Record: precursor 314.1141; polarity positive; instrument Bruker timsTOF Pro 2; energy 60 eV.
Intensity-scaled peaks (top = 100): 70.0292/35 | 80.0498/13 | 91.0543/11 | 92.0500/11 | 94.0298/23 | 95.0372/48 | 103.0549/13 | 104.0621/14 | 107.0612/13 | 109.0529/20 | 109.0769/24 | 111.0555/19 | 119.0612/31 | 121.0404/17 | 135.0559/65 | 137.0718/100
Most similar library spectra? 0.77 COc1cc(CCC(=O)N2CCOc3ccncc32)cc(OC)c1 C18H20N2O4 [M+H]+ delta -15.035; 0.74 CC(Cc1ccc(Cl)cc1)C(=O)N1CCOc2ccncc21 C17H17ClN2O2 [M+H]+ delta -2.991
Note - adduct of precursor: [M+H]+
Formulas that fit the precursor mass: C16H15N3O4 (+1.8 ppm), C11H24ClN3OS2 (+6.0 ppm), C8H20ClN7O2S (-6.2 ppm), C11H21F2N3OS2 (-8.3 ppm); 45 CHNOPSFCl formulas within 10 ppm
Neutral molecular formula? C16H15N3O4
Fragmentation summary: 137.0718 C7H9N2O+, 135.0559 C7H7N2O+, 119.0612 C7H7N2+, 109.0769 C6H9N2+, 109.0529 C6H7NO+, 95.0372 C5H5NO+, 94.0298 C5H4NO+, 70.0292 C3H4NO+
What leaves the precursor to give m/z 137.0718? C9H7NO3
Structure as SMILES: O=C(CCc1cccc([N+](=O)[O-])c1)N1CCOc2ccncc21
